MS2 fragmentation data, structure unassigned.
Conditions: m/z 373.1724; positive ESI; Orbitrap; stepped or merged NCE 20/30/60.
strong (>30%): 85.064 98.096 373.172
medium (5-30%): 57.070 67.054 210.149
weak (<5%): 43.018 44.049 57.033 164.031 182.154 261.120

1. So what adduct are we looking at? [M+H]+
2. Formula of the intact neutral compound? C18H23F3N2O3
3. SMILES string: O=C(C1CCCCO1)N1CCC(COc2cccc(C(F)(F)F)n2)CC1
